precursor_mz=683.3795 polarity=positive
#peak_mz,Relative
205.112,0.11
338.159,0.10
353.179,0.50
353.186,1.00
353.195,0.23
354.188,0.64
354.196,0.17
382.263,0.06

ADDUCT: [2M+Na]+
FORMULA: C19H26N2O3
INSTRUMENT: Bruker timsTOF Pro 2
COLLISION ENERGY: 60 eV
CCS: 251.3
